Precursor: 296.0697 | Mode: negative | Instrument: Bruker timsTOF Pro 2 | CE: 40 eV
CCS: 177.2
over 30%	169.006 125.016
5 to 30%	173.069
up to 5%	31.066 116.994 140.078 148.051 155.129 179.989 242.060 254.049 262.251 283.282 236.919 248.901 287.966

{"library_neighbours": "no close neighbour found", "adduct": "[M-H]-", "neutral_mass": "297.0768", "candidate_formulas": "C14H16ClNO4 (+0.6 ppm), C15H11F4NO (-2.4 ppm), C11H17ClFNO5 (-3.2 ppm), C8H16F4NO4P (+5.6 ppm), C10H12ClN7O2 (+9.7 ppm); 43 CHNOPSFCl formulas within 10 ppm", "formula": "C14H16ClNO4", "smiles": "Cc1c(Cl)cccc1C(=O)N1CCOC(CC(=O)O)C1"}
